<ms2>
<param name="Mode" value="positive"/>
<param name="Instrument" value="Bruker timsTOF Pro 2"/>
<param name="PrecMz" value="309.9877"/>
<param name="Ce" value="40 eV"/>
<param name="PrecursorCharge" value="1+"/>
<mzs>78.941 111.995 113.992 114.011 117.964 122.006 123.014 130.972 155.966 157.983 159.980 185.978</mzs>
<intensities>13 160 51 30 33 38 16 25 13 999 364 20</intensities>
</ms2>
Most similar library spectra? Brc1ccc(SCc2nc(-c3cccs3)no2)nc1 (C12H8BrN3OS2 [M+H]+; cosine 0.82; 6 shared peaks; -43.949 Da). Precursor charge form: [M+H]+. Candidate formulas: C14H3ClF3NO2 (-0.1 ppm), C12H8ClN3OS2 (+2.2 ppm), C14H6ClF2NOS (-7.3 ppm), C15H4FN3S2 (-8.6 ppm); 57 CHNOPSFCl formulas within 10 ppm. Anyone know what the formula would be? C12H8ClN3OS2. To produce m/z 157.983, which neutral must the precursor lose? C6H4N2OS. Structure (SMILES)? Clc1cccnc1SCc1nc(-c2cccs2)no1.
